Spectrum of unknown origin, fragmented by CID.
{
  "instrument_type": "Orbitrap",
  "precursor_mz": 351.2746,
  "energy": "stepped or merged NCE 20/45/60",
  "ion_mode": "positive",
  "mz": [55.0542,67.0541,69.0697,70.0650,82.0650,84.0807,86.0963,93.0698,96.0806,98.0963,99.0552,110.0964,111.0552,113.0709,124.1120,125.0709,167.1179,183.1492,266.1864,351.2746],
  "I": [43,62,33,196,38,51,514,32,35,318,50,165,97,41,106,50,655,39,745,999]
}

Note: [M+H]+ assumed; M = 351.2746 - 1.0073 = 350.2673 Da.
Got 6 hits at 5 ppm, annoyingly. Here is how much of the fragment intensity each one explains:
C12H31FN10O +2.0 ppm, 52%
C19H34N4O2 -2.4 ppm, 100%
C12H34N10S -4.4 ppm, 71%
C17H33F3N4 +4.5 ppm, 48%
The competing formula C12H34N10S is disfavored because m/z 167.1179, explained by C19H34N4O2 as C9H15N2O+, is not a subformula ion of it.
Assigned: C19H34N4O2; ppm error -2.4; rings + double bonds 5.
What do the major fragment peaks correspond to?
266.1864 C14H24N3O2+, loss of piperidine (C5H11N)
167.1179 C9H15N2O+, loss of C10H20N2O
124.1120 C8H14N+, loss of C11H21N3O2
110.0964 C7H12N+, loss of C12H23N3O2
98.0963 C6H12N+, loss of C13H23N3O2
86.0963 C5H12N+, loss of C14H23N3O2
70.0650 C4H8N+, loss of C15H27N3O2; pyrrolinium (proline/pyrrolidine immonium)
Cleaved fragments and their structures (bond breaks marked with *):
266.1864 *C(C)(C)CNC(=O)C(=O)N1CCC2CCC(C1)N2C
167.1179 *C(=O)N1CCC2CCC(C1)N2C
124.1120 *C(C)(C)N1CCCCC1
86.0963 *N1CCCCC1
Candidate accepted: CN1C2CCC1CN(C(=O)C(=O)NCC(C)(C)N1CCCCC1)CC2, C19H34N4O2.
